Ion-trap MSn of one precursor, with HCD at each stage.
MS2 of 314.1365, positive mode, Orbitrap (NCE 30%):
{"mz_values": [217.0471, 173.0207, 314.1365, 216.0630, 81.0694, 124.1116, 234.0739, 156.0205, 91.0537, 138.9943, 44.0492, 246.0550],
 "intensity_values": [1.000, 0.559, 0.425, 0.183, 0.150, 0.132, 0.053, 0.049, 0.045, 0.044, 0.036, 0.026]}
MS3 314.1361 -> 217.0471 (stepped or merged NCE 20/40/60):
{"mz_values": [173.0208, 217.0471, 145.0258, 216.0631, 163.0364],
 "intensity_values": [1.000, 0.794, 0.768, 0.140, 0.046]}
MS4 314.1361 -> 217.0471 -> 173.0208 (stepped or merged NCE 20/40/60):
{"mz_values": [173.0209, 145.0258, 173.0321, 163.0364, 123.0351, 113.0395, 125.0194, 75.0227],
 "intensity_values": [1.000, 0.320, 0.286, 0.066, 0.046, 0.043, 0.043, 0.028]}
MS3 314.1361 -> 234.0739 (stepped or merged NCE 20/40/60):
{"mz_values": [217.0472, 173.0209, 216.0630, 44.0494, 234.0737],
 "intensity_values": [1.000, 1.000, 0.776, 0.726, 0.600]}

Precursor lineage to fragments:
C16H19F3NO2+ -(C6H11N)-> C10H8F3O2+ -(C2H4O)-> C8H4F3O+
C16H19F3NO2+ -(C6H8)-> C10H11F3NO2+
ADDUCT: [M+H]+
FORMULA: C16H18F3NO2
SMILES: O=C(c1ccc(C(F)(F)F)cc1)N1CCOC2CCCCC21
